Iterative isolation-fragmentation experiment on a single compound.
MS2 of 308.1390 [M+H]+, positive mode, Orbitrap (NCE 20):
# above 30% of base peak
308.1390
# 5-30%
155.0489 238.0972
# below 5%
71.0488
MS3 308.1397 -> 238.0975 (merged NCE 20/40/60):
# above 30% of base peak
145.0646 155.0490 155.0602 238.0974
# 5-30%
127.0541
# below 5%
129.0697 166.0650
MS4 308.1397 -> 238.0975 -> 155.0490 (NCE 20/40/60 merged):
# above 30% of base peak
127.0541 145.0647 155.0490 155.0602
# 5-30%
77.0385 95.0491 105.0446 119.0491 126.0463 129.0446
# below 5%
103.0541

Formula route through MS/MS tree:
C18H18N3O2+ -(C4H6O)-> C14H12N3O+ -(C3H5N3)-> C11H7O+
Formula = C18H17N3O2
Smiles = O=C(Nc1cnn(C2CCOC2)c1)c1cccc2ccccc12
